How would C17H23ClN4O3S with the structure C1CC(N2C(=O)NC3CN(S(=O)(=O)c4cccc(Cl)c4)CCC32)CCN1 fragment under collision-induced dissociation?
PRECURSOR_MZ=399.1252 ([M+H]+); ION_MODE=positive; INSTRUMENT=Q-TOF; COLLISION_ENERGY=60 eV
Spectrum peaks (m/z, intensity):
82.065:10[C5H8N+] 84.081:100[C5H10N+] 111.000:59[C6H4Cl+] 168.113:11[C8H14N3O+] 174.962:47[C6H4ClO2S+] 230.005:19 256.019:12[C11H11ClNO2S+] 299.025:10[C12H12ClN2O3S+]
Collision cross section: 189.2
